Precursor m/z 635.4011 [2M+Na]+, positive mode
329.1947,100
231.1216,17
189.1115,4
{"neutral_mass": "306.2056", "formula": "C16H26N4O2", "fragments": "329.1947 C16H26N4NaO2+; 231.1216 C10H16N4NaO+; 189.1115 C8H14N4Na+", "smiles": "Cc1nc(C2CCCCN2C(=O)CC2(O)CCCCC2)n[nH]1", "name": "2-(1-hydroxycyclohexyl)-1-[2-(5-methyl-1H-1,2,4-triazol-3-yl)piperidin-1-yl]ethan-1-one", "instrument": "Bruker timsTOF Pro 2", "collision_energy": "60 eV", "ccs": "251.0"}
